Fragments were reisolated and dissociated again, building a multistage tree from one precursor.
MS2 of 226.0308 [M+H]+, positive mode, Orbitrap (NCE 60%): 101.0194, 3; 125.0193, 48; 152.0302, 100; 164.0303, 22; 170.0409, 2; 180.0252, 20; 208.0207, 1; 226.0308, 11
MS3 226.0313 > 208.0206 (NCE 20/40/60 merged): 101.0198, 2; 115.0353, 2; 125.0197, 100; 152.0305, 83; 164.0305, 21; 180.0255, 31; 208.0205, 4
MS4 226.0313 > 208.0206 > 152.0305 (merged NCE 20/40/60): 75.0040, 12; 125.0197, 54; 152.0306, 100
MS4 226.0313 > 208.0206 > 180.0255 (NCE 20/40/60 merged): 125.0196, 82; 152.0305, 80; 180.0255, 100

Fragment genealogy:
C10H6F2NO3+ -(H2O)-> C10H4F2NO2+ -(C2O2)-> C8H4F2N+
C10H6F2NO3+ -(H2O)-> C10H4F2NO2+ -(CO)-> C9H4F2NO+
{"formula": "C10H5F2NO3", "smiles": "O=C(O)c1c[nH]c2cc(F)c(F)cc2c1=O"}
